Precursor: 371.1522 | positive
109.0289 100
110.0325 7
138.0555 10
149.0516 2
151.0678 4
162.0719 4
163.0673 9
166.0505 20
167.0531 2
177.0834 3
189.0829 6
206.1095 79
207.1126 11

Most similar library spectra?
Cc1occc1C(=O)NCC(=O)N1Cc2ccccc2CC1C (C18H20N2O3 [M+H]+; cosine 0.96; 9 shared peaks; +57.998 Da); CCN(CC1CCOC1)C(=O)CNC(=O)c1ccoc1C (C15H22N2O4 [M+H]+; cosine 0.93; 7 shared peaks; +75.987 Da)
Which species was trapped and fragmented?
[M+H]+
Formulas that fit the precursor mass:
C19H19FN4O3 (+2.2 ppm), C11H23F5N4O2S (-3.4 ppm), C14H28ClFN4S2 (+5.8 ppm), C12H24FN4O6P (+8.6 ppm); 87 CHNOPSFCl formulas within 10 ppm
What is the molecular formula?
C19H19FN4O3
Rings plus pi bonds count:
12
Structure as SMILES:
Cc1occc1C(=O)NCC(=O)N1CCN(c2cccc(F)c2C#N)CC1
Which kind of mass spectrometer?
Bruker timsTOF Pro 2
CE:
20/40/60 eV combined
CCS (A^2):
180.3
